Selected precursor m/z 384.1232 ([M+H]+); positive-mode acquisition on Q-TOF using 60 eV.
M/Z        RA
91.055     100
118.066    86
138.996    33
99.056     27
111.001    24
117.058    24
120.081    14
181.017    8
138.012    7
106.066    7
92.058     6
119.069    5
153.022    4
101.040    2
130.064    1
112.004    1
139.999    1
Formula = C19H18ClN5O2
Smiles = O=C1NCCN1Cc1ccccc1NCc1nnc(-c2ccc(Cl)cc2)o1
